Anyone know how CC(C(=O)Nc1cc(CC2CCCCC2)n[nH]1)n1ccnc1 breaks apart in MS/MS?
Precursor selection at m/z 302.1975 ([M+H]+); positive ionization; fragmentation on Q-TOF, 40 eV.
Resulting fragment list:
abundant, 30-100%: 234.161, 216.150, 206.166. less abundant, 5-30%: 180.150, 124.087, 123.079, 110.071, 69.045.
CCS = 184.0
